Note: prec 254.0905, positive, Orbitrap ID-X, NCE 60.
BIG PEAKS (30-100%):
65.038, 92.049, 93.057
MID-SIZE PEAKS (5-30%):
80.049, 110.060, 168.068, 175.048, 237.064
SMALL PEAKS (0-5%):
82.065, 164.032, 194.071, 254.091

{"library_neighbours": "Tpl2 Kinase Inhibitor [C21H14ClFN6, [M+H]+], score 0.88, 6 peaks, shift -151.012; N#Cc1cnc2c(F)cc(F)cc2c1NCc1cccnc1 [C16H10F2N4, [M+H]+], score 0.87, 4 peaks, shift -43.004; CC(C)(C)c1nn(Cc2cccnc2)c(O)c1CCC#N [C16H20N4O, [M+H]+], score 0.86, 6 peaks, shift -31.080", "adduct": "[M+H]+", "candidate_formulas": "C7H16FN5S2 (+0.4 ppm), C8H16ClN3O4 (+1.1 ppm), C12H10F3N3 (+2.1 ppm); 8 CHNOPSFCl formulas within 5 ppm", "formula": "C12H10F3N3", "precursor_ion": "C12H11F3N3+", "fragments": "93.057 C6H7N+; 92.049 C6H6N+; 80.049 C5H6N+", "smiles": "FC(F)(F)c1ccnc(NCc2cccnc2)c1"}
